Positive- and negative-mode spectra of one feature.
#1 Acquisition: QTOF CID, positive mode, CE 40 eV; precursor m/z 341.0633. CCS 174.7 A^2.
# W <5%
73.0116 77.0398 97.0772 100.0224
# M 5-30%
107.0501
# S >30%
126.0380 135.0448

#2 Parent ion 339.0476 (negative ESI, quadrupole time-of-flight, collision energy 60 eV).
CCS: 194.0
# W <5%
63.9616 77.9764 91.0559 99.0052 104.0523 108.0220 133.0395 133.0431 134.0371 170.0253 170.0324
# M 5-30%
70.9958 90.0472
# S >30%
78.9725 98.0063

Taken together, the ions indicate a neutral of 340.0560 from 341.0633 as [M+H]+, 340.0549 from 339.0476 as [M-H]-.
Q: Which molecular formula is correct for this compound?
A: C14H16N2O4S2
Q: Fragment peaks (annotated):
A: from the [M+H]+ precursor, 135.0448 C8H7O2+; 126.0380 C6H8NS+; 107.0501 C7H7O+
Q: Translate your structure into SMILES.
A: Cc1csc(C(C)NS(=O)(=O)Cc2ccc(C(=O)O)cc2)n1
